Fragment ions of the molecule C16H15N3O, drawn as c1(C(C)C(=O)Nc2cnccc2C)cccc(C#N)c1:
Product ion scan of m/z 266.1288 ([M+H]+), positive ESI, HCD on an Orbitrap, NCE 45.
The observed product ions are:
82.0647 3
103.0538 2 C8H7+
108.0678 21 C6H8N2+
109.0756 100 C6H9N2+
110.0596 15
130.0647 14 C9H8N+
135.0549 12 C7H7N2O+
266.1288 10 C16H16N3O+
